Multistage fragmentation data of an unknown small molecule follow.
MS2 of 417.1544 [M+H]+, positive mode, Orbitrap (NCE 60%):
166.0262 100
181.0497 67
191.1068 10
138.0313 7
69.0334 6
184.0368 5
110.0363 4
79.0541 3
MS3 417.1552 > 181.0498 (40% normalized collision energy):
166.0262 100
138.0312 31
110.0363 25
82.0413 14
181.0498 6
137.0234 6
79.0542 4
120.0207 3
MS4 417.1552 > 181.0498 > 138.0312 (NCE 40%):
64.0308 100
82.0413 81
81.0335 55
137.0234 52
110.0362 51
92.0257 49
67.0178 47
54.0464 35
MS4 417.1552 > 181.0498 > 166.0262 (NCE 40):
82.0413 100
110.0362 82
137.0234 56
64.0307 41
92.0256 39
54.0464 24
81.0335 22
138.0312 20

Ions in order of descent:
C22H25O8+ -(C13H16O4)-> C9H9O4+ -(C2H3O)-> C7H6O3+
C22H25O8+ -(C13H16O4)-> C9H9O4+ -(CH3)-> C8H6O4+
Give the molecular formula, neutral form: C22H24O8
Is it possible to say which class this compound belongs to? Organoheterocyclic compounds > Azaphilones
Propose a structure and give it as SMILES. CC=CC1=CC2=C(CO1)C(=O)C(C)(O)C(OC(=O)c1c(O)cc(OC)c(O)c1C)C2
